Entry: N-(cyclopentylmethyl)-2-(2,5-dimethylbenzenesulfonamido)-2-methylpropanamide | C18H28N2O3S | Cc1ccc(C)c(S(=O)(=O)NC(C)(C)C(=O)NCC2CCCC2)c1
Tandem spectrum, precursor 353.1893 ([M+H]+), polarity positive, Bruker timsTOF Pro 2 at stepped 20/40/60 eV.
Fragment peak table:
- Dominant [above 30% of base peak]: 105.070	140.144	168.139	226.090
- Intermediate [5-30%]: 77.039	79.055	83.086	86.060	91.055	100.113	103.055	125.042	153.037	169.032	353.190
- Minor [below 5%]: 210.095	307.185	335.179
Ion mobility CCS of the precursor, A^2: 188.6
